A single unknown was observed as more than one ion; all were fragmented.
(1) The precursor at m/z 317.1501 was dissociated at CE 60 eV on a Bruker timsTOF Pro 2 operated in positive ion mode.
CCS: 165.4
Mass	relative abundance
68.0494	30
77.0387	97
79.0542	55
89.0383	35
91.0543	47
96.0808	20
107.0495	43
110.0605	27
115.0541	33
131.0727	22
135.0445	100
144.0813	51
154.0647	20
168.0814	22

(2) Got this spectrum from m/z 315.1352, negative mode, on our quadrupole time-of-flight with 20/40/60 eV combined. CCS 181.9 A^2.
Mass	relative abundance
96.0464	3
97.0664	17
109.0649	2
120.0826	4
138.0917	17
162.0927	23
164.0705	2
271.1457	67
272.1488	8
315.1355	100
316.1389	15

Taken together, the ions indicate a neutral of 316.1428 from 317.1501 as [M+H]+, 316.1425 from 315.1352 as [M-H]-.
Formula	C17H20N2O4
Fragments	from the [M-H]- precursor, 271.1457 C16H19N2O2-; 162.0927 C10H12NO-; 138.0917 C8H12NO-; 120.0826 C8H10N-; 96.0464 C5H6NO-
Smiles	Cc1noc(C)c1CC(C)C(=O)NCc1cccc(C(=O)O)c1
